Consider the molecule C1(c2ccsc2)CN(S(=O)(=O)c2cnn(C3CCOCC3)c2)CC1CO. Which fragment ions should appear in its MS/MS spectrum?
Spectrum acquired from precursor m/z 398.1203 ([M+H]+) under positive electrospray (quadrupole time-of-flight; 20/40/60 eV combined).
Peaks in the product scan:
# 5-30%
380.1105	244.0757	149.0430	137.0428	130.9919	123.0273
# >30%
398.1216	215.0492
CCS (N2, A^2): 193.9
